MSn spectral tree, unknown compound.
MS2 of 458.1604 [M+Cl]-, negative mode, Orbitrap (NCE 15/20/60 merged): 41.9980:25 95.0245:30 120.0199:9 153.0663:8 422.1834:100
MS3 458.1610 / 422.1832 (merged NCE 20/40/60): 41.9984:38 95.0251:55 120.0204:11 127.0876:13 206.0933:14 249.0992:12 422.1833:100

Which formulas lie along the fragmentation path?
C22H25ClN5O4-, minus ClH gives C22H24N5O4-
{"formula": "C22H25N5O4", "smiles": "CC(=O)N1CCC(NC(=O)C2CCCCN2C(=O)c2ccc(=O)[nH]n2)c2ccccc21"}
